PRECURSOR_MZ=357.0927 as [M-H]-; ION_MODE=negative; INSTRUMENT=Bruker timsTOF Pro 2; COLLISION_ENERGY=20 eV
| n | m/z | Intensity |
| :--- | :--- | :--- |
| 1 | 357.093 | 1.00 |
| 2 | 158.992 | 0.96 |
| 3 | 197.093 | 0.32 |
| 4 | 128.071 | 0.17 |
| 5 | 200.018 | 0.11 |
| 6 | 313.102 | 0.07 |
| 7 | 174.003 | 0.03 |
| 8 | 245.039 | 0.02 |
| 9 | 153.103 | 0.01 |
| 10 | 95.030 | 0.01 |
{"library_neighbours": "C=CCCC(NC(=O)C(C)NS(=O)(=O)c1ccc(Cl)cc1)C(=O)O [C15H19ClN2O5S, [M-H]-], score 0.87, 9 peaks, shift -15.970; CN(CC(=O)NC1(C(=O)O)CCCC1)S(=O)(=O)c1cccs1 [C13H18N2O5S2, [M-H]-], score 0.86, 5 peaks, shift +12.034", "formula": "C15H19FN2O5S", "fragments": "313.102 C14H18FN2O3S-; 200.018 C8H7FNO2S-; 197.093 C9H13N2O3-; 158.992 C6H4FO2S-; 128.071 C6H10NO2-", "rdbe": "7", "groups": "carboxylic acid, amide, sulfonamide, benzene ring, aryl fluoride", "smiles": "C1CCC(NC(=O)C(C)NS(=O)(=O)c2ccc(F)cc2)(C(=O)O)C1"}
